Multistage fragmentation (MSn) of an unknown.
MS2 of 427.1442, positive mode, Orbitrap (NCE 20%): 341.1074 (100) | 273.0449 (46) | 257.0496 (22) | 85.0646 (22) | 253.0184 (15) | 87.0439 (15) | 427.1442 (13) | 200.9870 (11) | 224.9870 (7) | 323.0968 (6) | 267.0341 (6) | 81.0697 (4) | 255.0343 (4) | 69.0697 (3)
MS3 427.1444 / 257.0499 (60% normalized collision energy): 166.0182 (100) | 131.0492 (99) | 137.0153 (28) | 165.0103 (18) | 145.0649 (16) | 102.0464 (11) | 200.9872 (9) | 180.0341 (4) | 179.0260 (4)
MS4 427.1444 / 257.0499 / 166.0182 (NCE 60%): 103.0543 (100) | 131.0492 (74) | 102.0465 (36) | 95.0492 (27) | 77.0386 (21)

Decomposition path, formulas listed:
C22H29Cl2O4+, minus C9H14O3 gives C13H15Cl2O+, minus C4H8Cl gives C9H7ClO+
1. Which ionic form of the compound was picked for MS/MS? [M+H]+
2. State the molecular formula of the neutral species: C22H28Cl2O4
3. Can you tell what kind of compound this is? Indanes / Indanones
4. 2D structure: CCCCC1(C2CCCC2)Cc2cc(OCCCC(=O)O)c(Cl)c(Cl)c2C1=O
5. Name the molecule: DCPIB
